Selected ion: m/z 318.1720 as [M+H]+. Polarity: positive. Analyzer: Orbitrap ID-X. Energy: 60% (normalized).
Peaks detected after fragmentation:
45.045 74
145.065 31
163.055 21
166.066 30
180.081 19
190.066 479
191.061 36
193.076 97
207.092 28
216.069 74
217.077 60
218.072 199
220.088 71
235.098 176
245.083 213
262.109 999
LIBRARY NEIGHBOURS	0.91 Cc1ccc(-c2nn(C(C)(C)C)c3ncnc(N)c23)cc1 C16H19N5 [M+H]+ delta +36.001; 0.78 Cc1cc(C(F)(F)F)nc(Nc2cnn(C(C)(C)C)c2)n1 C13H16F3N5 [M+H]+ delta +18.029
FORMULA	C19H19N5
PRECURSOR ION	C19H20N5+
CLASS	Benzenoids / Naphthalenes
SMILES	CC(C)(C)n1nc(-c2cccc3ccccc23)c2c(N)ncnc21
